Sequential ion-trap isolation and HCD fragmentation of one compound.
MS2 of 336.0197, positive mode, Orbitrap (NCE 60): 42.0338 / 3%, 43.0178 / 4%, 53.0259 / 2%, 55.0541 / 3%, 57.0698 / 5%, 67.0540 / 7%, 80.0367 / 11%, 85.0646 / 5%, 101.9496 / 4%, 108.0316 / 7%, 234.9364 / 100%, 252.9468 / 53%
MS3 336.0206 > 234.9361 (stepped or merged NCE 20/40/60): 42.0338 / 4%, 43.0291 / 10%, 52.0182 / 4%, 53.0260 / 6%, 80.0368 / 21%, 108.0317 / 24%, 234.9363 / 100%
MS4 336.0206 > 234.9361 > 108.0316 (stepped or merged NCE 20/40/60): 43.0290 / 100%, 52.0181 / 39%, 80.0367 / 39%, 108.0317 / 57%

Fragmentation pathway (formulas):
C10H15IN3O2+ -(C5H11NO)-> C5H4IN2O+ -(I)-> C5H4N2O+
Selected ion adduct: [M+H]+. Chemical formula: C10H14IN3O2. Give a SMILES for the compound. Cn1cc(I)c(C(=O)NCC2CCCO2)n1.
